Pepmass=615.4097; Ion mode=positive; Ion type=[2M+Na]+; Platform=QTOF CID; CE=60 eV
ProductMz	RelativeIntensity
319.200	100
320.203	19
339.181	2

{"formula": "C16H28N2O3", "precursor_ion": "C32H56N4NaO6+", "fragments": "319.200 C16H28N2NaO3+"}
